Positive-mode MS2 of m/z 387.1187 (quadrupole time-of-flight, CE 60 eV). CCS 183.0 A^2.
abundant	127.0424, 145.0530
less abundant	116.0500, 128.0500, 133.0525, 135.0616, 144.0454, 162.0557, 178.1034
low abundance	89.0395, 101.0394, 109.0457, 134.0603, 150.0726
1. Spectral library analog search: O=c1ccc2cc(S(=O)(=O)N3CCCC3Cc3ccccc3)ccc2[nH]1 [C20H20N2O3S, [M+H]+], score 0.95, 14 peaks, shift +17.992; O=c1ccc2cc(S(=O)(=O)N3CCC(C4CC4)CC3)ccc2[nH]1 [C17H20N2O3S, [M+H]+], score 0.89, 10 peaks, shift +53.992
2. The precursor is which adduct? [M+H]+
3. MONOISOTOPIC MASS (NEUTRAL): 386.1100
4. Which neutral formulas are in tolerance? C18H24FO4PS (-0.7 ppm), C20H19FN2O3S (+3.6 ppm), C19H22Cl2F2N2 (-3.6 ppm), C25H19FOS (-6.8 ppm), C18H11FN10 (-9.8 ppm); 159 CHNOPSFCl formulas within 10 ppm
5. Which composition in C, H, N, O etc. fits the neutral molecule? C20H19FN2O3S
6. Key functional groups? sulfonamide; benzene ring; pyridine; pyrrolidine; aryl fluoride
7. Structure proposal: O=c1ccc2cc(S(=O)(=O)N3CCCC3Cc3ccc(F)cc3)ccc2[nH]1
8. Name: 6-({2-[(4-fluorophenyl)methyl]pyrrolidin-1-yl}sulfonyl)-1,2-dihydroquinolin-2-one
